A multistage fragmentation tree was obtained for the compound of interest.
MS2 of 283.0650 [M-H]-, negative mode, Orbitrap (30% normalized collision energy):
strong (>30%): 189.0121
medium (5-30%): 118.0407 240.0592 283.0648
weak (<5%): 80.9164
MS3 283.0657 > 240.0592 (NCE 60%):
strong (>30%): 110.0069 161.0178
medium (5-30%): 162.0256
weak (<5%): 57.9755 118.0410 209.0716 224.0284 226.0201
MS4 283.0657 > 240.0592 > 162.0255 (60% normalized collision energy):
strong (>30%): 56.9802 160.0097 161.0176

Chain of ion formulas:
C14H11N4OS- -(CHNO)-> C13H10N3S- -(C5H4N)-> C8H6N2S-
Formula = C14H12N4OS
Name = Nolatrexed
Smiles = Cc1ccc2[nH]c(N)nc(=O)c2c1Sc1ccncc1
